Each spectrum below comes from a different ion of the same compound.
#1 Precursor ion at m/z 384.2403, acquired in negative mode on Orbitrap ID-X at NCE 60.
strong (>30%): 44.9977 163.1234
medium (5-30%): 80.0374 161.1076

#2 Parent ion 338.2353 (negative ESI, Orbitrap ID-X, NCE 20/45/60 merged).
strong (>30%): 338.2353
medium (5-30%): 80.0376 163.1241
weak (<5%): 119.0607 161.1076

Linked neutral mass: 339.2421 from 384.2403 as [M+HCOO]-; 339.2426 from 338.2353 as [M-H]-
Candidate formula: C20H29N5
Top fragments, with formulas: from the [M+HCOO]- precursor, 163.1234 C10H15N2-, 80.0374 C4H4N2-
Please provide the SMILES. c1cc(CNC(c2ncc[nH]2)C2CCCCC2)cc(N2CCCC2)n1
